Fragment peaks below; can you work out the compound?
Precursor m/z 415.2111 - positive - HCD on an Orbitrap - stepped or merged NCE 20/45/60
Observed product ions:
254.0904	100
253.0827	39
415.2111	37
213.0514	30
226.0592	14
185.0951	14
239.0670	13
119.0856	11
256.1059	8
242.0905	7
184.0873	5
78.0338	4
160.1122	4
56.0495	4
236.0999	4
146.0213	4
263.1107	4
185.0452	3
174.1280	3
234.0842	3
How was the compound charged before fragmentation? [M+H]+. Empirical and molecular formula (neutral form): C23H25F3N4. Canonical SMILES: FC(F)(F)c1c(CN2CCC(c3ccccc3)CC2)ccn2c(CC3CC3)nnc12.
